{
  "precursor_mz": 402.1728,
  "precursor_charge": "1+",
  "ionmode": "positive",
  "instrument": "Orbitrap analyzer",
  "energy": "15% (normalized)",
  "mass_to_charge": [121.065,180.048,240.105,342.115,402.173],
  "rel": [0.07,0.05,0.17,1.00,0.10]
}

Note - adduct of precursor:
[M+H]+
Which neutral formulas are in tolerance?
C15H21F6N5O (+1.2 ppm), C22H27NO4S (-1.4 ppm), C13H26F3N7S2 (+3.0 ppm), C17H30F3NO2S2 (-3.7 ppm), C13H26F2N5O5P (+3.9 ppm); 52 CHNOPSFCl formulas within 5 ppm
What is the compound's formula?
C22H27NO4S
MS2 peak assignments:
342.115 C19H20NO3S+, 240.105 C12H18NO2S+, 180.048 C9H10NOS+, 121.065 C8H9O+
Marker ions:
121.065 = methoxybenzyl
Functional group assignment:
ester; amide; methoxy; benzene ring; thiophene
Structure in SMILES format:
CCCOC(=O)c1c(NC(=O)CCc2ccc(OC)cc2)sc2c1CCCC2
